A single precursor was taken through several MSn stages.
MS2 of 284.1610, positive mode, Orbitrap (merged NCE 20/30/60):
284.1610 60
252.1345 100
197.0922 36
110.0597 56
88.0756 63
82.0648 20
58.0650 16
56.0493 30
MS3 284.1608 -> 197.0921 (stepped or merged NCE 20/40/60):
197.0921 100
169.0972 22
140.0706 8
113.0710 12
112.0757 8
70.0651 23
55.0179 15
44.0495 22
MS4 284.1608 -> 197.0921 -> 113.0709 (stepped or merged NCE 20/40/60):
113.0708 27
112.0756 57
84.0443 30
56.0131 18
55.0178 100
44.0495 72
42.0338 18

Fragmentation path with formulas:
C13H22N3O4+ -(C4H9NO)-> C9H13N2O3+ -(C4H4O2)-> C5H9N2O+
Adduct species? [M+H]+. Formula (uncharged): C13H21N3O4. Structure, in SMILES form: COCCN1CC(C(=O)N2CCCNC(=O)C2)CC1=O.
